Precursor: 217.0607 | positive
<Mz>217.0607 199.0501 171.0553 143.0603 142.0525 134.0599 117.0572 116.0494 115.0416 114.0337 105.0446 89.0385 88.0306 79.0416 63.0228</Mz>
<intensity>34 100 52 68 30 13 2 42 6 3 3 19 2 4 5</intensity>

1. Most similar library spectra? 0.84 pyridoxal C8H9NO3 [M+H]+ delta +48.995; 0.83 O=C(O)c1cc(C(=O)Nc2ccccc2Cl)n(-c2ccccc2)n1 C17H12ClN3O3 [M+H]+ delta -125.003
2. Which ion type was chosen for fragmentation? [M+H]+
3. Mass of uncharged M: 216.0535
4. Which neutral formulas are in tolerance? C11H8N2O3 (-0.3 ppm), C8H12ClF3O (+2.5 ppm), C6H9ClN6O (+3.6 ppm), C6H11F3N2OS (-4.6 ppm), C5H14Cl2N4O (-4.8 ppm); 7 CHNOPSFCl formulas within 5 ppm
5. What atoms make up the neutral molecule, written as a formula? C11H8N2O3
6. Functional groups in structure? carboxylic acid, pyridine
7. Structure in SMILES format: O=C(O)c1ccc(-c2cccnc2)[nH]c1=O
8. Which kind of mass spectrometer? Orbitrap ID-X, MSn scans merged into one pseudo-MS2
9. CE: merged NCE 20/30/40/60
